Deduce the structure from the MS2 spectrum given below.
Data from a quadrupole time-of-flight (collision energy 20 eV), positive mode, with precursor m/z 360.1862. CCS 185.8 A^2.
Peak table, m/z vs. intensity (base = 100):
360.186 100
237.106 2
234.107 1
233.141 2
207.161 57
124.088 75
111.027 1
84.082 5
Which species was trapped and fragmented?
[M+H]+
Molecular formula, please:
C18H25N5OS
Record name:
N-[(4-methylthiophen-2-yl)methyl]-2-{5H,6H,7H,8H-[1,2,4]triazolo[4,3-a]pyridin-3-yl}piperidine-1-carboxamide
Translate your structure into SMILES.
n1nc(C2CCCCN2C(=O)NCc2cc(C)cs2)n2c1CCCC2
